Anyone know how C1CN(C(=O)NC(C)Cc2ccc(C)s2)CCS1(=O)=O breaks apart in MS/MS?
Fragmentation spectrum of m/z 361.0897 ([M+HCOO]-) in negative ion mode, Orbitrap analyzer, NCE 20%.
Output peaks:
44.998 46.3%; 63.962 3.4%; 134.028 100.0%; 223.091 2.9%; 315.084 40.3%
